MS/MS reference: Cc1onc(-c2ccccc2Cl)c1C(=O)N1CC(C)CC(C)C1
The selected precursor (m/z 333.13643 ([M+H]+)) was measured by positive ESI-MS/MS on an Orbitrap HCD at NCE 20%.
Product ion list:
112.11190 32
178.00543 242
220.01610 121
333.13631 999
